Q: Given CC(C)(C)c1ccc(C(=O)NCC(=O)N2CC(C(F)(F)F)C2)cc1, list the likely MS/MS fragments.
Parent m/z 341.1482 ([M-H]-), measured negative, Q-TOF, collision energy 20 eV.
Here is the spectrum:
tall, > 30 %:
245.130, 321.143, 341.149
medium, 5–30 %:
216.103
short, ≤ 5 %:
281.130
Ion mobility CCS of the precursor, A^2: 186.1
